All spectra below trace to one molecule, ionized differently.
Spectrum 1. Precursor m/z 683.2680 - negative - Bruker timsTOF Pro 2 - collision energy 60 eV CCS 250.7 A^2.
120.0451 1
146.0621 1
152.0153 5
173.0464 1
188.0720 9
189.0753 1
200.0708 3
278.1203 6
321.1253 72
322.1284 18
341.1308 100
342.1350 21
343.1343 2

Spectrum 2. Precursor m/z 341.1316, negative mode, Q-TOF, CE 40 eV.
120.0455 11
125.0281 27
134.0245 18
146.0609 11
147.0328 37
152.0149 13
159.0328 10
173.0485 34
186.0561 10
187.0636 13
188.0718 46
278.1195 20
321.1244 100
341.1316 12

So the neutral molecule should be 342.1376 from 683.2680 as [2M-H]-, 342.1389 from 341.1316 as [M-H]-.
formula	C19H19FN2O3
fragments	from the [2M-H]- precursor, 341.1308 C19H18FN2O3-, 188.0720 C11H10NO2-, 152.0153 C7H3FNO2-
smiles	O=C(Nc1ccc(O)cc1F)C1CCCN(C(=O)c2ccccc2)C1
